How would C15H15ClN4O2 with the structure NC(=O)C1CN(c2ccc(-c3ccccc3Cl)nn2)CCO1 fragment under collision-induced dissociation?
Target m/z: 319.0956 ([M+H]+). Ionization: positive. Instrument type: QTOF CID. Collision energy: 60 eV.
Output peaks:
{"x": [218.0488, 189.0216, 156.0673, 155.0609, 149.0158, 111.0001],
 "intensity": [100, 70, 21, 27, 38, 57]}
Collision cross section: 170.8
